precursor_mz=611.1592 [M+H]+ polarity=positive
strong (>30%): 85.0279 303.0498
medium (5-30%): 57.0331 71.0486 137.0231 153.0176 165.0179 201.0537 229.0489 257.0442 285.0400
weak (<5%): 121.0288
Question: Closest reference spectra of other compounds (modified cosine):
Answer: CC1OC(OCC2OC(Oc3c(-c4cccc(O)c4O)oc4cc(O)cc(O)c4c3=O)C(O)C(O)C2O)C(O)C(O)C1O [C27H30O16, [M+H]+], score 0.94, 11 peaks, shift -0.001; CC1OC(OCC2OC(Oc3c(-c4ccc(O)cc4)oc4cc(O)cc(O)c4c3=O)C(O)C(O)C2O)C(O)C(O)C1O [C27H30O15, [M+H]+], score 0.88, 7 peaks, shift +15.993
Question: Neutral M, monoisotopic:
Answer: 610.1534
Question: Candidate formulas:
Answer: C29H36Cl2F4OS2 (-0.2 ppm), C27H30O16 (-2.4 ppm), C20H35Cl2F6N4O2PS (+3.2 ppm), C21H36Cl2N2O14 (-4.0 ppm), C17H30F3N8O9PS (-4.4 ppm); 505 CHNOPSFCl formulas within 5 ppm
Question: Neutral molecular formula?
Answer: C27H30O16
Question: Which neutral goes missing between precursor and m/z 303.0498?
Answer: C12H20O9
Question: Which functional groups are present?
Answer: phenol; alcohol; glycoside; benzene ring
Question: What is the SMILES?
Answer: CC1OC(OCC2OC(Oc3c(-c4ccc(O)c(O)c4)oc4cc(O)cc(O)c4c3=O)C(O)C(O)C2O)C(O)C(O)C1O
Question: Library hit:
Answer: RUTIN
Question: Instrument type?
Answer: Orbitrap ID-X
Question: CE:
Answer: 60% (normalized)
